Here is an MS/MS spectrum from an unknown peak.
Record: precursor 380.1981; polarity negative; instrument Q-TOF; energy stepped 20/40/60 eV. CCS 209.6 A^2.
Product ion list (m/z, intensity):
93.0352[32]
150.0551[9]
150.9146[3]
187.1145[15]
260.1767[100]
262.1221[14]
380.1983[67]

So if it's [M-H]-, the molecule itself is 380.1981 + 1.0073 = 381.2054 Da.
Of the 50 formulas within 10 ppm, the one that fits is C22H27N3O3 (+0.4 ppm, RDBE 11).
Assigned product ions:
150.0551 C8H8NO2-, loss of C14H18N2O
93.0352 C6H5O-, loss of C16H21N3O2
Fragment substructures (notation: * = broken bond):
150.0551 *CNC(=O)c1ccccc1O*
93.0352 *Oc1ccccc1*
Taken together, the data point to CNC(=O)CC1(CNC(=O)c2ccccc2Oc2cccnc2)CCCCC1 (C22H27N3O3).
